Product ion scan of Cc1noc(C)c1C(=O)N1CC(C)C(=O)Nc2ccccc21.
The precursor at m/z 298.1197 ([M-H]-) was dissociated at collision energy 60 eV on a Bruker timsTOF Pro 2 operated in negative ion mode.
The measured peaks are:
S 30-100%: 117.046 [C7H5N2-]
M 5-30%: 132.033 [C7H4N2O-]	133.041 [C7H5N2O-]	157.077 [C10H9N2-]
W 0-5%: 130.053	131.062 [C8H7N2-]	141.046 [C9H5N2-]	143.062 [C9H7N2-]
Collision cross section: 166.5
